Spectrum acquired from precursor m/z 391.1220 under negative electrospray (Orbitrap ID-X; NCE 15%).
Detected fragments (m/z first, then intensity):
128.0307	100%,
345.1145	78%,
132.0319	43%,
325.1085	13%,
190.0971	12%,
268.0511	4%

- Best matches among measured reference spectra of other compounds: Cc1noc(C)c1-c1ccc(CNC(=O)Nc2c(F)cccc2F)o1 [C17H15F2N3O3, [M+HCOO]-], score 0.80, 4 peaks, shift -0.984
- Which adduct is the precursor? [M+HCOO]-
- exact_mass_neutral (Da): 346.1241
- Empirical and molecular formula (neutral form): C17H16F2N4O2
- In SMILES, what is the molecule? CN(C)Cc1noc2ccc(NC(=O)Nc3c(F)cccc3F)cc12
